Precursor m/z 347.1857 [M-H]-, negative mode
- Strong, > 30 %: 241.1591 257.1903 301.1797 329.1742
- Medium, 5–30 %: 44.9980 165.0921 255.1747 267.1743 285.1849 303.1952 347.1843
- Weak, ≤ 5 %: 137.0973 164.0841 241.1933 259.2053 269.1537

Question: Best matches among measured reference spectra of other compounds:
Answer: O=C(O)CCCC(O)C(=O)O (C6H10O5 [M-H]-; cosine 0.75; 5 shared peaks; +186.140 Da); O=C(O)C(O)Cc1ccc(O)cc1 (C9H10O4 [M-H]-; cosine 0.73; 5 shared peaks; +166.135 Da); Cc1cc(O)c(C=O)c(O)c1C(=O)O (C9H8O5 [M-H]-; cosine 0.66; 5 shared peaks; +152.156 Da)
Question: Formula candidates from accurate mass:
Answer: C15H29ClN4O3 (+0.5 ppm), C18H30F2O2S (-1.4 ppm), C20H28O5 (-2.0 ppm), C16H24F4N4 (-2.1 ppm), C11H27F3N6OS (+3.0 ppm); 14 CHNOPSFCl formulas within 5 ppm
Question: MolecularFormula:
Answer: C20H28O5
Question: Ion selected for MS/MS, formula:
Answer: C20H27O5-
Question: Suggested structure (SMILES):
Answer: C12C(O)OC(=O)C1(C)CCCC2(C)C1CCC2CC1(C(=O)O)CC2=C
Question: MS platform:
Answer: Orbitrap ID-X
Question: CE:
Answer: NCE 45%
